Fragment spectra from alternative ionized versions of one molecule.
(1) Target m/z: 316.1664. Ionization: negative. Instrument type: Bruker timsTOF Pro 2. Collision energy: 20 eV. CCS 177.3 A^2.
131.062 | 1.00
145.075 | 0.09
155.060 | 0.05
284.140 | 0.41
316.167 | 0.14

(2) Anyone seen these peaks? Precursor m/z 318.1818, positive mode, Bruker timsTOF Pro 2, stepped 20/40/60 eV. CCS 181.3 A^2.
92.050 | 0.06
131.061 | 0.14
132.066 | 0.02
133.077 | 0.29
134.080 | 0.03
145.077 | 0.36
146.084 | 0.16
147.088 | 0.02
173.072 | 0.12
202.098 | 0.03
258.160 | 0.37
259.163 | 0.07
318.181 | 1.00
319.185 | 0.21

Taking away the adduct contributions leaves 317.1737 from 316.1664 as [M-H]-; 317.1745 from 318.1818 as [M+H]+.
FORMULA	C17H23N3O3
FRAGMENTS	from the [M+H]+ precursor, 258.160 C15H20N3O+, 173.072 C10H9N2O+, 145.077 C9H9N2+, 133.077 C8H9N2+, 131.061 C8H7N2+
SMILES	COC(=O)C(CC(C)C)NC(=O)Cn1c(C)nc2ccccc21
